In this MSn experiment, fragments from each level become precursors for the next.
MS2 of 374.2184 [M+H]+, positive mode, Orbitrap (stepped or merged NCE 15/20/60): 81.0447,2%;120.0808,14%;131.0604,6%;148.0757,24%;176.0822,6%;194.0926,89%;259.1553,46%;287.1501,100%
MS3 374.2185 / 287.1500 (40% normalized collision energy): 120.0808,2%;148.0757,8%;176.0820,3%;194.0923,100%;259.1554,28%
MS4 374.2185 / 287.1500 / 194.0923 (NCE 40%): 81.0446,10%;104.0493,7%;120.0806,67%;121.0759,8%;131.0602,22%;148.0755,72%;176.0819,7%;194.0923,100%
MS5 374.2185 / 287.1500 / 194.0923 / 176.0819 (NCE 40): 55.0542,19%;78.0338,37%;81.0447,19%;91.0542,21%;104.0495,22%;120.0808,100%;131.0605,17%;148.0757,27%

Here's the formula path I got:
C19H28N5O3+, minus C4H9NO gives C15H19N4O2+
formula: C19H27N5O3
smiles: O=C(c1ccc(N2CCCC2)nn1)N1CCCCC1C(=O)N1CCOCC1
